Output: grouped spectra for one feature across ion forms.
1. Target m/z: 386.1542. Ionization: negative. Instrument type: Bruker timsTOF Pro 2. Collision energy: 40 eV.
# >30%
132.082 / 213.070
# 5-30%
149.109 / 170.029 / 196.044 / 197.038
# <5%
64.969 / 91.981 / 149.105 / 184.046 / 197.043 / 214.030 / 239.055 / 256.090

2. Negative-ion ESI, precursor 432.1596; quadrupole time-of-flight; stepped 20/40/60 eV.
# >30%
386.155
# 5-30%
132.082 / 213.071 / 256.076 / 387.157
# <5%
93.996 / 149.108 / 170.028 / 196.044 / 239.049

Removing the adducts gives 387.1615 from 386.1542 as [M-H]-, 387.1614 from 432.1596 as [M+HCOO]-.
formula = C20H25N3O3S
fragments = from the [M-H]- precursor, 213.070 C9H13N2O2S-, 196.044 C9H10NO2S-, 170.029 C7H8NO2S-, 149.109 C9H13N2-, 132.082 C9H10N-
smiles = CNS(=O)(=O)c1ccc(C(C)NC(=O)NC2(C)Cc3ccccc3C2)cc1
